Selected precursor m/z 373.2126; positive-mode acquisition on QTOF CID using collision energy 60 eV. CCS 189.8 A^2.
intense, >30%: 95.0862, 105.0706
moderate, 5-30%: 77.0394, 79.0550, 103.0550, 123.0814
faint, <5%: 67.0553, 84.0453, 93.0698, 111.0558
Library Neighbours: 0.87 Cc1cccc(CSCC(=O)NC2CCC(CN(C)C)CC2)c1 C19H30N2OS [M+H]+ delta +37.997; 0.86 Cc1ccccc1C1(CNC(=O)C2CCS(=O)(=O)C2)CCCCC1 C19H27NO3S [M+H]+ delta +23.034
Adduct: [M+H]+
Formula: C21H28N2O4
Diagnostic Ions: 77.0394 = phenyl
Smiles: CC(c1ccccc1)N1CC(C(=O)NC2CCCCCC2C(=O)O)CC1=O
